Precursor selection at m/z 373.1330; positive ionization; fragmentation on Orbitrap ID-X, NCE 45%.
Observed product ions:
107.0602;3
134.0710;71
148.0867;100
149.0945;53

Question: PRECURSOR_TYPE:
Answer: [M+H]+
Question: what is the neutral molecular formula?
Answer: C18H20N4O3S
Question: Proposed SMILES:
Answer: Cc1ncc(NS(=O)(=O)c2ccc3c(c2)CCCC(=O)N3)c(C2CC2)n1
